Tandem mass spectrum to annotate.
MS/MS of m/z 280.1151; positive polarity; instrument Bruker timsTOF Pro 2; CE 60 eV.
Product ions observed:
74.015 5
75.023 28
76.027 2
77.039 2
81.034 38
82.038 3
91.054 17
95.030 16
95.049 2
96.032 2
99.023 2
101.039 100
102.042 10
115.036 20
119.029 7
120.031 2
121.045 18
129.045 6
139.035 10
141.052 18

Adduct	[M+H]+
Formula	C15H15F2NO2
Smiles	CC(NC(=O)CCc1ccco1)c1ccc(F)c(F)c1
